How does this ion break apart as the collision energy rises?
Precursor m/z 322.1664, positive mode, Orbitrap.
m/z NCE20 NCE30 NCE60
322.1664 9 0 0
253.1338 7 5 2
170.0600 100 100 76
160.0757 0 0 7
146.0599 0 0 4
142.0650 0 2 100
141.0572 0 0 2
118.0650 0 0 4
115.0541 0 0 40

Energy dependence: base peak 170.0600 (C11H8NO+) at low CE -> 142.0650 (C10H8N+) at high CE.
1. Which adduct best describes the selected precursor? [M+H]+
2. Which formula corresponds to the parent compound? C18H19N5O
3. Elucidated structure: O=C(c1ccc(-n2cccc2)cc1)N1CCCC1Cn1nccn1
